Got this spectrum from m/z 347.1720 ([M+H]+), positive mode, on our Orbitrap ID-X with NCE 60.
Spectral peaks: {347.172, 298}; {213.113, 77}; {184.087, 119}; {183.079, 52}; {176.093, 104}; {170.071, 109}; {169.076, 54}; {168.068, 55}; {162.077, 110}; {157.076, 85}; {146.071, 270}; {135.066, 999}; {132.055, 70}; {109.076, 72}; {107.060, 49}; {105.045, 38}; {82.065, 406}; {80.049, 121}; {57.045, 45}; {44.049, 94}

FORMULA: C18H18N8
SMILES: Cc1nnc2ccc(N3CC4CN(c5cccnc5C#N)CC4C3)nn12
